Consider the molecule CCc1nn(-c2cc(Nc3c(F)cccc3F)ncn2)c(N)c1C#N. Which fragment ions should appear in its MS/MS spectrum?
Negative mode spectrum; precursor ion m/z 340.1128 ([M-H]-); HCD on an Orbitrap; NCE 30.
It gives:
MAJOR (>30%): m/z 145.052 / 184.032 / 201.058 / 238.054 / 293.096 / 320.107
MODERATE (5-30%): m/z 65.014 / 90.010 / 118.041 / 135.068 / 174.048 / 340.113
MINOR (<5%): m/z 91.030 / 120.057 / 264.057 / 266.085
